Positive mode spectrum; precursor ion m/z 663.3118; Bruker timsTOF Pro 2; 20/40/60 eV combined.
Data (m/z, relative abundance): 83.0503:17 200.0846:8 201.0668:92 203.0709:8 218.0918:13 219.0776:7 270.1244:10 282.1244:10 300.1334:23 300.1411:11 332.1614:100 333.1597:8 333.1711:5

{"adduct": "[2M+H]+", "formula": "C17H21N3O4", "groups": "amide; methoxy; benzene ring; pyrazole", "name": "rac-N-[(3R,4R)-4-methoxyoxan-3-yl]-3-(4-methoxyphenyl)-1H-pyrazole-5-carboxamide", "smiles": "COc1ccc(-c2cc(C(=O)NC3COCCC3OC)[nH]n2)cc1"}
